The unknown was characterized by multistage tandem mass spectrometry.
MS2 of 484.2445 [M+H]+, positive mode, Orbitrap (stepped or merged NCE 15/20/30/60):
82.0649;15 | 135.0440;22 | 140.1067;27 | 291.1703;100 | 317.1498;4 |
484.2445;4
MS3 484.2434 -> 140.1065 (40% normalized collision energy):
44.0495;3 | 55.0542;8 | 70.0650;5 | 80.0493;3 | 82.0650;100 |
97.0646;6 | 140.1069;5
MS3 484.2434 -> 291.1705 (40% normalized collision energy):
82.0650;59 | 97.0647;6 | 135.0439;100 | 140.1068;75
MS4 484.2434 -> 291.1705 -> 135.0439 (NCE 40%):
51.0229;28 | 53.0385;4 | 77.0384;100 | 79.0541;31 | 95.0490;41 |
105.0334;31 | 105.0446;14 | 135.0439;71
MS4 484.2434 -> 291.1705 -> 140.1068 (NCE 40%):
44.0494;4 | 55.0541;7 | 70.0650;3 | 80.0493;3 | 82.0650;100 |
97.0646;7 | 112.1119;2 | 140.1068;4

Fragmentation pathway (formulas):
C26H34N3O6+ -(C18H20N2O5)-> C8H14NO+
C26H34N3O6+ -(C10H11NO3)-> C16H23N2O3+ -(C8H16N2O)-> C8H7O2+
C26H34N3O6+ -(C10H11NO3)-> C16H23N2O3+ -(C8H9NO2)-> C8H14NO+
{"formula": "C26H33N3O6", "smiles": "CCOC(=O)c1c(C)[nH]c(C(=O)N2CCC(C(C)C(=O)NCc3ccc4c(c3)OCO4)CC2)c1C"}
